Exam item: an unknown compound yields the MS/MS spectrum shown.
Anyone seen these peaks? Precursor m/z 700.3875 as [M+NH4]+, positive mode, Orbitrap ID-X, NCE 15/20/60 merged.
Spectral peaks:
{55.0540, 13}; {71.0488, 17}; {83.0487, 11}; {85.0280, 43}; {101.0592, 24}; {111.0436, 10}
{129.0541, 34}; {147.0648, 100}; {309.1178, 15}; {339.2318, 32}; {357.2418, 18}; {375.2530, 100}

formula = C35H54O13
smiles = CC1OC(OC2CCC3(C)C(CCC4C3CCC3(C)C(C5=CC(=O)OC5)CCC43O)C2)C(OC2OC(CO)C(O)C(O)C2O)C(O)C1O
reported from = Digitalis lanata
